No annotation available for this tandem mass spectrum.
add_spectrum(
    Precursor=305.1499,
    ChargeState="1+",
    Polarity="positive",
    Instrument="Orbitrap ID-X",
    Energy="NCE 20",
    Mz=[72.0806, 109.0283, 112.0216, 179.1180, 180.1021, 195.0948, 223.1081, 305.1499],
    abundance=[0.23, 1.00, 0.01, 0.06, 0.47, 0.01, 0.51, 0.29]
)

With [M+H]+ as the ion type, we get M = 305.1499 - 1.0073 = 304.1426.
16 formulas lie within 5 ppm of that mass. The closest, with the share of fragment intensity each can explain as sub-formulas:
C16H20N2O4 +1.0 ppm, 99%
C11H21ClN6O2 +3.9 ppm, 99%
C10H21N6O3P +4.4 ppm, 99%
Parsimony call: C16H20N2O4 (+1.0 ppm, RDBE 8) beats C11H21ClN6O2, which covers the fragments equally but needs more heteroatom kinds.
Interpretation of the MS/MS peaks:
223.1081 C11H15N2O3+, loss of C5H6O
180.1021 C10H14NO2+, loss of C6H7NO2
179.1180 C10H15N2O+, loss of C6H6O3
109.0283 C6H5O2+, loss of C10H16N2O2
72.0806 C4H10N+, loss of C12H11NO4
Confirmed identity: 2-methyl-N-{4-[(2-methyl-3-furoyl)amino]butyl}-3-furamide, C16H20N2O4, Cc1occc1C(=O)NCCCCNC(=O)c1ccoc1C
